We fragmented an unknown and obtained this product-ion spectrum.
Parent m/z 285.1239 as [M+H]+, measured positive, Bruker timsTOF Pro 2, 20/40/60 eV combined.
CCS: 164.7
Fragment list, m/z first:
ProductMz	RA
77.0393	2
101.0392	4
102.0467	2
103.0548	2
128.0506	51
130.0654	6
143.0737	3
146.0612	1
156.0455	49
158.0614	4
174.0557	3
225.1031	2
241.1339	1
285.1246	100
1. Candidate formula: C16H16N2O3
2. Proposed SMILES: c1ccc2cncc(C(=O)N3CCCC3CC(=O)O)c2c1
3. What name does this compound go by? 2-[1-(isoquinoline-4-carbonyl)pyrrolidin-2-yl]acetic acid
